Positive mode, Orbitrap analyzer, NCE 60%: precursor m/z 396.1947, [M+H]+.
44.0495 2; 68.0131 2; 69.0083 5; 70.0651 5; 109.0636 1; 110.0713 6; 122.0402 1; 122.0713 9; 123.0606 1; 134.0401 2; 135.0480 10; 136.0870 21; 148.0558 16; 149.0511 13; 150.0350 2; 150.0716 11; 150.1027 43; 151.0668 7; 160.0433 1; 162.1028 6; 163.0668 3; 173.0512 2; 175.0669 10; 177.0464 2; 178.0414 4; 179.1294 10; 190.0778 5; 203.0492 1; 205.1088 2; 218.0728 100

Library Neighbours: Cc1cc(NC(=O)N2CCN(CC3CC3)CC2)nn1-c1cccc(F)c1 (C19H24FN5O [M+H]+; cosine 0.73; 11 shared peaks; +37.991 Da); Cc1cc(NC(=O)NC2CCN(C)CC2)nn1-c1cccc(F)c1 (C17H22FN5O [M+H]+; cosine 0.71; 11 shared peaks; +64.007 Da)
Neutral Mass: 395.1870
Formula: C20H22FN7O
Precursor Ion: C20H23FN7O+
Smiles: Cc1cc(NC(=O)N2CCCC(c3ccnc(N)n3)C2)nn1-c1cccc(F)c1
